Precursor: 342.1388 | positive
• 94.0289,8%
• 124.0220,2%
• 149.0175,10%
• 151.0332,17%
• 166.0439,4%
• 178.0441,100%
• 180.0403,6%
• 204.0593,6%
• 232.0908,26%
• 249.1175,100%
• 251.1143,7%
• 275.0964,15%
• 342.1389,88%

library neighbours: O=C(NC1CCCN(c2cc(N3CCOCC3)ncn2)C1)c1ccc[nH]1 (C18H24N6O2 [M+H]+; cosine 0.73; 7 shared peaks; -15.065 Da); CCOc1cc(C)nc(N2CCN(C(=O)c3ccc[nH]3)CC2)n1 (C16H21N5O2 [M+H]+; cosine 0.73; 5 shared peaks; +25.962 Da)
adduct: [M+H]+
neutral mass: 341.1310
formula: C17H19N5OS
fragments: 249.1175 C12H17N4S+, 232.0908 C12H14N3S+, 178.0441 C8H8N3S+
rdbe: 11
smiles: Cc1cc2c(N3CCC(NC(=O)c4ccc[nH]4)CC3)ncnc2s1
name: N-(1-{6-methylthieno[2,3-d]pyrimidin-4-yl}piperidin-4-yl)-1H-pyrrole-2-carboxamide
instrument: Bruker timsTOF Pro 2
collision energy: stepped 20/40/60 eV
ccs: 186.3
